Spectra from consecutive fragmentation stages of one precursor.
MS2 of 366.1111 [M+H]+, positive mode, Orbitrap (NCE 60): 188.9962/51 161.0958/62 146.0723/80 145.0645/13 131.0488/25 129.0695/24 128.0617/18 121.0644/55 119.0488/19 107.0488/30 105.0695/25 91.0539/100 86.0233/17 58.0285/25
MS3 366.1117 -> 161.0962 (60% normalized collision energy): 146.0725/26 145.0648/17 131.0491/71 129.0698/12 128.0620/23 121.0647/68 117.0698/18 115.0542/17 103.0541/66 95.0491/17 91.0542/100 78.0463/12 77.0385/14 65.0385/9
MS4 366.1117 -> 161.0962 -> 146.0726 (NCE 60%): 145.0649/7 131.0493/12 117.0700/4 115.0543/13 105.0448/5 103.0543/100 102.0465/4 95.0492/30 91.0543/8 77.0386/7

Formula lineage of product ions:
C16H20N3O5S+ -(C5H7N3O4S)-> C11H13O+ -(CH3)-> C10H10O+
Which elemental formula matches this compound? C16H19N3O5S
Write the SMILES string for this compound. COc1cccc(C2CCCN2S(=O)(=O)c2cnn(CC(=O)O)c2)c1
